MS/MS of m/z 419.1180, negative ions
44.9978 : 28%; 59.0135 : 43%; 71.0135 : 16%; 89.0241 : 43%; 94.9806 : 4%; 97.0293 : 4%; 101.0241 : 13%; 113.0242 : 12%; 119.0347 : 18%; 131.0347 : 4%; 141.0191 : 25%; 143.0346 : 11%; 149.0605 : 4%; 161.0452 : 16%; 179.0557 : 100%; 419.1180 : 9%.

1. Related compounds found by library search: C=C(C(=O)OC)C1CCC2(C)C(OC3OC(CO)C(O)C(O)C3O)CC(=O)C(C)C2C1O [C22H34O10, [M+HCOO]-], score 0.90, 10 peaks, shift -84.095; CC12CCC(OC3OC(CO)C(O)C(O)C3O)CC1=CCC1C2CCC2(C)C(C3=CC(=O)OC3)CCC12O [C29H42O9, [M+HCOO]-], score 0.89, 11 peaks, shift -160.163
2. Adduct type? [M+HCOO]-
3. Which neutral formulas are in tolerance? C11H16F2N10OS (+0.2 ppm), C16H22O10 (-4.0 ppm), C12H18F4N4O5 (-4.1 ppm); 61 CHNOPSFCl formulas within 5 ppm
4. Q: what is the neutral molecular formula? C16H22O10
5. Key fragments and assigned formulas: 179.0557 C6H11O6-, 161.0452 C6H9O5-, 141.0191 C6H5O4-, 119.0347 C4H7O4-, 89.0241 C3H5O3-, 71.0135 C3H3O2-, 59.0135 C2H3O2-, 44.9978 CHO2-
6. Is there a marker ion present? 113.0242 = hexuronic-acid or hexose ring fragment; 59.0135 = acetate or sugar cross-ring ion
7. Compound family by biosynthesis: Terpenoids > Monoterpenoids > Secoiridoid monoterpenoids
8. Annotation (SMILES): C=CC1C(OC2OC(CO)C(O)C(O)C2O)OC=C2C(=O)OCCC21O
9. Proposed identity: Swertiamarin
10. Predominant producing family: Gentianaceae
11. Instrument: Orbitrap ID-X
12. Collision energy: NCE 15/20/60 merged
